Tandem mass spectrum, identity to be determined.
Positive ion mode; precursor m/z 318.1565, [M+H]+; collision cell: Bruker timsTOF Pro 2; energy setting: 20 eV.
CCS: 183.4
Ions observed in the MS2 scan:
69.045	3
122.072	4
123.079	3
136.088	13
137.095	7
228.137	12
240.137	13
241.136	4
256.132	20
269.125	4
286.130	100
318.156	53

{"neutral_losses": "CH4O (methanol) to 286.130", "formula": "C15H19N5O3", "smiles": "COCc1nc2n(n1)CC(Nc1ccc([N+](=O)[O-])c(C)c1)CC2"}
